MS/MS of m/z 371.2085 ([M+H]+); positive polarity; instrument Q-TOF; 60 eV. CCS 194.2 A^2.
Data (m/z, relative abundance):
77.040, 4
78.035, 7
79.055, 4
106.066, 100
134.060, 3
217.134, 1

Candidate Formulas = C20H26N4O3 (+2.0 ppm), C15H27ClN8O (+4.3 ppm), C20H26F4N2 (-5.4 ppm), C18H36Cl2O3 (-7.9 ppm); 57 CHNOPSFCl formulas within 10 ppm
Formula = C20H26N4O3
Fragments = 106.066 C7H8N+; 78.035 C5H4N+; 77.040 C6H5+
Smiles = CCc1cccnc1C(=O)N1CCCCC1c1nnc(C2CCOCC2)o1
Name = 3-ethyl-2-{2-[5-(oxan-4-yl)-1,3,4-oxadiazol-2-yl]piperidine-1-carbonyl}pyridine
